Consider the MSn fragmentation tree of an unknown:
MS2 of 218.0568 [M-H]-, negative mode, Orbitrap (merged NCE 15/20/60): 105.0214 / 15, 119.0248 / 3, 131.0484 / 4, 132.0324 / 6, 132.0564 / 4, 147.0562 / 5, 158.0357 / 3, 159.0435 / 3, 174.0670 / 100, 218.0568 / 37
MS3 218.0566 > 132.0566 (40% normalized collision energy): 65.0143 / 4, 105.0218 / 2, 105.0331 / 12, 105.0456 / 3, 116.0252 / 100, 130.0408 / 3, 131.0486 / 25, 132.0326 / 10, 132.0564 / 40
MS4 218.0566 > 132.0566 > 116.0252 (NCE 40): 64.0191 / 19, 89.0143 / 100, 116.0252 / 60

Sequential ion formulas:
C10H8N3O3- -(C3H2O3)-> C7H6N3- -(CH4)-> C6H2N3-
Molecular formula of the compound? C10H9N3O3. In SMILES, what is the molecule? Cn1cc(-n2cc(C(=O)O)ccc2=O)cn1.
